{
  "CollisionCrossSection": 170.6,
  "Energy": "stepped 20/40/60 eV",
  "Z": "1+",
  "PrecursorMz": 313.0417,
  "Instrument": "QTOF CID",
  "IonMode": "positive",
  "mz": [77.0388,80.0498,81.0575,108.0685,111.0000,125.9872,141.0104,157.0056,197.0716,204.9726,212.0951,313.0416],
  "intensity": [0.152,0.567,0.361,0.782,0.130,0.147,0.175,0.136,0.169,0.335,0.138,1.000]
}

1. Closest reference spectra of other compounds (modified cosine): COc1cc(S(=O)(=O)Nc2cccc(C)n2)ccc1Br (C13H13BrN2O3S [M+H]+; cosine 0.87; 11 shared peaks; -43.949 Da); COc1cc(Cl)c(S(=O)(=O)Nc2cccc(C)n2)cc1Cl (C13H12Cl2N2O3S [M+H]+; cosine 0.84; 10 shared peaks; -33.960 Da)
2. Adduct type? [M+H]+
3. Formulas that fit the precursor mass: C14H8F4N2S (0.0 ppm), C10H14ClFN2O4S (-0.8 ppm), C11H18ClO4PS (-2.5 ppm), C13H13ClN2O3S (+2.8 ppm), C11H12F3O5P (-9.7 ppm); 94 CHNOPSFCl formulas within 10 ppm
4. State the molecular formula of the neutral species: C13H13ClN2O3S
5. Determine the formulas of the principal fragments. 204.9726 C7H6ClO3S+, 108.0685 C6H8N2+, 80.0498 C5H6N+
6. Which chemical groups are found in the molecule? methoxy; sulfonamide; benzene ring; pyridine; aryl chloride
7. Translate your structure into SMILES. COc1ccc(S(=O)(=O)Nc2cc(C)ccn2)cc1Cl
8. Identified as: 3-chloro-4-methoxy-N-(4-methylpyridin-2-yl)benzene-1-sulfonamide
